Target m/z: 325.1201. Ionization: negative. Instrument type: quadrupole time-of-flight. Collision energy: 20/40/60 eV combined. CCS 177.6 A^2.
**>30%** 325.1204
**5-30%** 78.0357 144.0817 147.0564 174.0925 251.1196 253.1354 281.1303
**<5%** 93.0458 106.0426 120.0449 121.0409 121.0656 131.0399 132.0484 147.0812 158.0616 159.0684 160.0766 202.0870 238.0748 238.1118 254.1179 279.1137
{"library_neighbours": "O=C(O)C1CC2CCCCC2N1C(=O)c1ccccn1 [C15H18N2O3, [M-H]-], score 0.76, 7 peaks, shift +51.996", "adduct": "[M-H]-", "candidate_formulas": "C11H15F5N6 (-1.4 ppm), C18H18N2O4 (+2.2 ppm), C13H18F4N2O3 (+6.2 ppm), C10H20ClF5N4 (-7.0 ppm), C15H19F5O2 (-9.6 ppm); 55 CHNOPSFCl formulas within 10 ppm", "formula": "C18H18N2O4", "fragments": "281.1303 C17H17N2O2-, 253.1354 C16H17N2O-, 251.1196 C16H15N2O-, 174.0925 C11H12NO-, 147.0812 C10H11O-, 147.0564 C8H7N2O-, 144.0817 C10H10N-, 78.0357 C5H4N-", "neutral_losses": "CO2 (carbon dioxide) to 281.1303", "groups": "carboxylic acid, amide, methoxy, benzene ring, pyridine", "name": "4-(8-methoxy-2,3,4,5-tetrahydro-1H-1-benzazepine-1-carbonyl)pyridine-2-carboxylic acid", "smiles": "C1CCN(C(=O)c2ccnc(C(=O)O)c2)c2cc(OC)ccc2C1"}
